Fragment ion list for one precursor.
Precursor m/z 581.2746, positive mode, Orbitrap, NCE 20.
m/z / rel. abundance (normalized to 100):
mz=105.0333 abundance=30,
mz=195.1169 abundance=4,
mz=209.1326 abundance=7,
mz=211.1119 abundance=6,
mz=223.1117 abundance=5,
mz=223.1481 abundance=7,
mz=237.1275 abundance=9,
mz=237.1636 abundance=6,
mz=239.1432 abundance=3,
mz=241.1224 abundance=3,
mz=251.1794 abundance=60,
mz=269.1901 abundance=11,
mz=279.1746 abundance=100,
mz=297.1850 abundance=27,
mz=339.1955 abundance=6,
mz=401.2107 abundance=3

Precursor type [M+H]+; M(neutral) = 581.2746 - 1.0073 = 580.2673 Da.
Mass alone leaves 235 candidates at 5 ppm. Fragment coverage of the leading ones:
C33H40O9 +0.2 ppm, 100%
C28H37N8O4P -0.4 ppm, 100%
C27H33FN10O4 +0.5 ppm, 100%
C31H42F2O6S +0.5 ppm, 100%
Tied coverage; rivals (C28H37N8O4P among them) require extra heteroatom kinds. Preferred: C33H40O9, +0.2 ppm, RDBE 14.
Fragment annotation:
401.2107 C27H29O3+, loss of C6H12O6
339.1955 C22H27O3+, loss of C11H14O6
105.0333 C7H5O+, loss of C26H36O8; benzoyl
Fragment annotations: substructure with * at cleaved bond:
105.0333 *C(=O)c1ccccc1
So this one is Euphorbia factor L7b, C33H40O9, with SMILES CC(=O)OCC1=CCC2C(C=C(C)C(=O)C3(OC(C)=O)CC(C)C(OC(=O)c4ccccc4)C3C1OC(C)=O)C2(C)C.
The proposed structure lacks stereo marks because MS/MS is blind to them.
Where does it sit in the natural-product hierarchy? Terpenoids; Diterpenoids
